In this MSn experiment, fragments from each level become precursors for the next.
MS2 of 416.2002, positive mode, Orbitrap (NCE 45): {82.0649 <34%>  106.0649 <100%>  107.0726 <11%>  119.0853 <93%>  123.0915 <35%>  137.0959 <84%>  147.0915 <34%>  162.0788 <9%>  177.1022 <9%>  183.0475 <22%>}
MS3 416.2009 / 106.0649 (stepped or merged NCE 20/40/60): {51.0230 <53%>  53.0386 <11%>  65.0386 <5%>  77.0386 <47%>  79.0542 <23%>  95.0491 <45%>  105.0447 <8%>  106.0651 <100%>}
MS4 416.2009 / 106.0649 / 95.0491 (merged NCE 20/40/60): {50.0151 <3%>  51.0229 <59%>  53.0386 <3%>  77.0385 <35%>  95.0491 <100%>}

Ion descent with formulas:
C22H30N3O3S+, minus C15H22N2O3S gives C7H8N+
Adduct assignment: [M+H]+
Formula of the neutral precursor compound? C22H29N3O3S
What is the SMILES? Cc1cc(C)c(S(=O)(=O)N2CCC(C(=O)NCc3ccc(C)nc3)CC2)c(C)c1
